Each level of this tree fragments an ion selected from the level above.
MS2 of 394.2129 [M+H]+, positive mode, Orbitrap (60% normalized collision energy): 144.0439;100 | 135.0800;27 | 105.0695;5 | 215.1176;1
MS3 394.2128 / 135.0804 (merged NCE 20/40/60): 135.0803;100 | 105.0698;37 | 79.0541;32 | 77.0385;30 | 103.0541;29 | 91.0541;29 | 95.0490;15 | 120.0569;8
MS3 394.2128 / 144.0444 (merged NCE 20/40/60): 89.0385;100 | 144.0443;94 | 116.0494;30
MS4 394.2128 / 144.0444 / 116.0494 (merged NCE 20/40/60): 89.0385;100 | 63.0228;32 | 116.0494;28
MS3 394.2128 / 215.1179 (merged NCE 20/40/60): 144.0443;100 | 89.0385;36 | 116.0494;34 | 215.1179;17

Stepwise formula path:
C23H28N3O3+, minus C14H17N3O2 gives C9H11O+
C23H28N3O3+, minus C14H22N2O2 gives C9H6NO+, minus CO gives C8H6N+
C23H28N3O3+, minus C10H13NO2 gives C13H15N2O+
FORMULA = C23H27N3O3
SMILES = COc1ccc(CCNC(=O)C(NC(=O)c2cc3ccccc3[nH]2)C(C)C)cc1
NAME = EiM08-08651
